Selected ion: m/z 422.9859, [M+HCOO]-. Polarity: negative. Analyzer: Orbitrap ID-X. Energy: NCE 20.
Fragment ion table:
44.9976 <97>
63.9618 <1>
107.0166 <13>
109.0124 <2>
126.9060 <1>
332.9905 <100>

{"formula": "C12H12FIN2O3", "smiles": "CC(=O)NCC1CN(c2ccc(I)c(F)c2)C(=O)O1"}
